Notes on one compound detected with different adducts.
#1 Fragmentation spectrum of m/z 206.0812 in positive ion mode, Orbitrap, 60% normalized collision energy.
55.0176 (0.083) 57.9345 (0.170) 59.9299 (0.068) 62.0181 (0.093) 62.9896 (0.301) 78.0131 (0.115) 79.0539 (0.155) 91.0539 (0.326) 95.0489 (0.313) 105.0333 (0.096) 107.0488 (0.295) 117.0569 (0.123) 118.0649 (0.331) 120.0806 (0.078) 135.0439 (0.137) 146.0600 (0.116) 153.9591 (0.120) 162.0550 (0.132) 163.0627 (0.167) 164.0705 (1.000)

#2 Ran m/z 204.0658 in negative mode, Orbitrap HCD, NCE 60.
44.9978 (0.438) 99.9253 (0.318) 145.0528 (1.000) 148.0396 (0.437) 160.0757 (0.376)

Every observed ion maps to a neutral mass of 205.0739 from 206.0812 as [M+H]+, 205.0731 from 204.0658 as [M-H]-.
{"formula": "C11H11NO3", "fragments": "from the [M-H]- precursor, 160.0757 C10H10NO-, 148.0396 C8H6NO2-, 145.0528 C9H7NO-, 44.9978 CHO2-", "smiles": "CN1C(=O)CCc2ccc(C(=O)O)cc21"}
